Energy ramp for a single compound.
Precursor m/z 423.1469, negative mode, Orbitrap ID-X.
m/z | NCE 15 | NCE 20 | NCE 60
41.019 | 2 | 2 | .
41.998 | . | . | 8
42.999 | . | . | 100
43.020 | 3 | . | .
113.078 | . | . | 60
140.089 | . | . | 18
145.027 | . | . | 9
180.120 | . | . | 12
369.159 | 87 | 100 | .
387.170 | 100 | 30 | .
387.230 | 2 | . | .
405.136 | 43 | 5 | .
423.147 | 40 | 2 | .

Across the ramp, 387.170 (C17H23BF3N2O4-) is the base peak at the low end and 42.999 (BO2-) at the high end.
Question: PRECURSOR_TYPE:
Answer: [M+Cl]-
Question: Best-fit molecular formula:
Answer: C17H24BF3N2O4
Question: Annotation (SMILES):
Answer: CC(C)CC(NC(=O)C(C)(C)NC(=O)c1ccccc1C(F)(F)F)B(O)O
